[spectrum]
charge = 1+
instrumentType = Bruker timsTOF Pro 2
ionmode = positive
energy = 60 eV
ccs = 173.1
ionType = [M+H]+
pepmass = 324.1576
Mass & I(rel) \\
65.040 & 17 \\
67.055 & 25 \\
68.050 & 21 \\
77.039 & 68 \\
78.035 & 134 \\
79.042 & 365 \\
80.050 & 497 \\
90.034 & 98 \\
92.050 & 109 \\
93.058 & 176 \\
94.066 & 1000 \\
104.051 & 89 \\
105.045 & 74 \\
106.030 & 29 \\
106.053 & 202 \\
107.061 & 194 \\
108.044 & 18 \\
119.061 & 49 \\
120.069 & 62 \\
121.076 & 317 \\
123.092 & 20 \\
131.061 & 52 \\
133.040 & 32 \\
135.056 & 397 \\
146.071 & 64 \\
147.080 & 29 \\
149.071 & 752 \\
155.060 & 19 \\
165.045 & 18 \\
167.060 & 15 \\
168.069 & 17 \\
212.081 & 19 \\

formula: C16H17N7O
smiles: Cc1nnnn1-c1cccc(NC(=O)c2ccc(N(C)C)nc2)c1
